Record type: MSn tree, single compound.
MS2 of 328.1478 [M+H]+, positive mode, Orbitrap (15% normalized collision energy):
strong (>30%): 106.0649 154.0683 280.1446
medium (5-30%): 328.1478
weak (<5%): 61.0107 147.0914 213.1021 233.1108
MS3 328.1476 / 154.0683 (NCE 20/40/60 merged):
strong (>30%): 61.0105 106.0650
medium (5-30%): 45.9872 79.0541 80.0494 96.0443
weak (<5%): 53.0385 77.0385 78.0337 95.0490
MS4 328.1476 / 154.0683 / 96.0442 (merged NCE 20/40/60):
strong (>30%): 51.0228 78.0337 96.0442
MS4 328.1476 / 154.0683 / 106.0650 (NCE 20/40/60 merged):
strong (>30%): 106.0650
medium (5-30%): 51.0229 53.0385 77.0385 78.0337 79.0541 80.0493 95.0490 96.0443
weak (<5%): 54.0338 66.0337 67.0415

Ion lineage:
C18H22N3OS+, minus C10H10N2O gives C8H12NS+, minus CH4S gives C7H8N+
Q: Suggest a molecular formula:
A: C18H21N3OS
Q: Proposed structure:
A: CSCCC(C(=O)Nc1ccc2c(ccn2C)c1)n1cccc1
